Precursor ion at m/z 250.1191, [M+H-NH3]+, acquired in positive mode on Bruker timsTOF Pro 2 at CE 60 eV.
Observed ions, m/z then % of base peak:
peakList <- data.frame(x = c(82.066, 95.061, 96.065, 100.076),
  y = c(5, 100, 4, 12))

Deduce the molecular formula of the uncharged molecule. C12H18N4O3. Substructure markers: 100.076 = methylene-morpholinium. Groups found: amide, morpholine, pyrazole. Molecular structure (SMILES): CC1OCCN(C(=O)Cc2cnn(C)c2)C1C(N)=O. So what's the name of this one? (2R,3S)-2-methyl-4-[2-(1-methyl-1H-pyrazol-4-yl)acetyl]morpholine-3-carboxamide.
